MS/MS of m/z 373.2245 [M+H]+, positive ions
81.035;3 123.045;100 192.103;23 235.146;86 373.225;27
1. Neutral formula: C20H28N4O3
2. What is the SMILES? Cc1cc(C(=O)NC2CCN(Cc3nc(C4CCCC4)no3)CC2)c(C)o1
3. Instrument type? Bruker timsTOF Pro 2
4. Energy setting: 20/40/60 eV combined
5. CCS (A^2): 198.5
